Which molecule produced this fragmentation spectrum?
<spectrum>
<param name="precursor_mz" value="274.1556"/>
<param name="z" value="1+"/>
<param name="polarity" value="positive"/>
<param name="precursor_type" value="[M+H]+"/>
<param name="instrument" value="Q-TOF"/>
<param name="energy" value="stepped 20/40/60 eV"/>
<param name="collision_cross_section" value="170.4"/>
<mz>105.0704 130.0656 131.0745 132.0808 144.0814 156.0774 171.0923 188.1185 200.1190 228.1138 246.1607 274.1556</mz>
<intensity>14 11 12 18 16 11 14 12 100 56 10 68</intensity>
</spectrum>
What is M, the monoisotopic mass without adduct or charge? 273.1477. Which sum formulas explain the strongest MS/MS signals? 228.1138 C13H14N3O+; 200.1190 C12H14N3+; 188.1185 C11H14N3+; 171.0923 C11H11N2+; 105.0704 C8H9+. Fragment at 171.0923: C11H11N2+. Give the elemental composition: C15H19N3O2. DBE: 8. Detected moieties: amide, benzene ring, pyrazole. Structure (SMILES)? c1ccc(C)c(C)c1-c1cc(NC(=O)COCC)[nH]n1.
